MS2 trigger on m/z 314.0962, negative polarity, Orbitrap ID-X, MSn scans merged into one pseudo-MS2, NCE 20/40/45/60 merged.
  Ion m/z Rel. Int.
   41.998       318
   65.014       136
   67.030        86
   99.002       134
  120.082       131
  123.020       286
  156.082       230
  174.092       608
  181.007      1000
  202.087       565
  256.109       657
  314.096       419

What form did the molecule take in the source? [M-H]-. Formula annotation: C16H17N3O2S. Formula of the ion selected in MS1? C16H16N3O2S-. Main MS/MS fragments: 202.087 C12H12NO2-, 181.007 C7H5N2O2S-, 174.092 C11H12NO-, 123.020 C5H3N2O2-, 41.998 CNO-. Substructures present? amide, lactam, benzene ring, thiazole. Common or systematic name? 1-(2,4-dimethylphenyl)-5-oxo-N-(1,3-thiazol-2-yl)pyrrolidine-3-carboxamide. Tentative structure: Cc1ccc(N2CC(C(=O)Nc3nccs3)CC2=O)c(C)c1.
